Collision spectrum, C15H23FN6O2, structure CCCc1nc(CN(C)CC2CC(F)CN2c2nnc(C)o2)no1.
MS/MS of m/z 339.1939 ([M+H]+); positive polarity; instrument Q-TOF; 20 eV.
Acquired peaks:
mzs <- c(113.0718, 184.0889, 196.0889, 227.1309, 339.1944)
intensities <- c(4, 4, 15, 100, 31)
ann <- c("C5H9N2O+", "C8H11FN3O+", "C9H11FN3O+", "C10H16FN4O+", "C15H24FN6O2+")
CCS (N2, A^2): 179.9
